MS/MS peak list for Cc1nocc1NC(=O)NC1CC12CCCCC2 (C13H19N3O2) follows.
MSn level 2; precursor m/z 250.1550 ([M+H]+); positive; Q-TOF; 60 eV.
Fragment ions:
mz=65.041 int=2 | mz=67.055 int=15 | mz=77.039 int=34 | mz=79.055 int=68 | mz=80.062 int=4
mz=81.071 int=100 | mz=85.040 int=2 | mz=91.055 int=23 | mz=93.069 int=3 | mz=94.078 int=11
mz=105.071 int=6 | mz=107.087 int=8 | mz=109.102 int=27
